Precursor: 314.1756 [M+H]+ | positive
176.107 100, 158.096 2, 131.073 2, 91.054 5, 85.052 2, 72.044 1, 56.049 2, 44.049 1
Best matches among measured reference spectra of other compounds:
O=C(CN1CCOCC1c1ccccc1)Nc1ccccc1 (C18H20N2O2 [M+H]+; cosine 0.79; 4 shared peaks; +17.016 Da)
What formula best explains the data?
C19H23NO3
Which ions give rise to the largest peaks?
176.107 C11H14NO+, 91.054 C7H7+
Are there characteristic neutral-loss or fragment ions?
91.054 = benzyl/tropylium
Inferred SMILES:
CCOc1ccccc1OC(c1ccccc1)C1CNCCO1
What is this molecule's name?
Reboxetine
MS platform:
Orbitrap ID-X
Collision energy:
NCE 20
